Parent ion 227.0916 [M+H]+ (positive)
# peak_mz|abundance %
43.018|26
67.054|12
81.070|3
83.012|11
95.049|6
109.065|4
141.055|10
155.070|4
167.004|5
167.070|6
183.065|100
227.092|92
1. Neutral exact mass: 226.0841
2. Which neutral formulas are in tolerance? C11H14O5 (+0.9 ppm), C9H16F2O2S (+1.8 ppm), C12H18S2 (-3.0 ppm), C8H15FO6 (-4.2 ppm), C6H15ClN4O3 (+4.7 ppm); 6 CHNOPSFCl formulas within 5 ppm
3. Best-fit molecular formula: C11H14O5
4. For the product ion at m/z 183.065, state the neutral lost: C2H4O
5. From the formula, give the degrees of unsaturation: 5
6. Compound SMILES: Cc1c(O)c2c(oc1=O)C(C)(O)C(C)OC2
7. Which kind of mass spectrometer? Orbitrap ID-X
8. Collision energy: NCE 20/30/60 merged
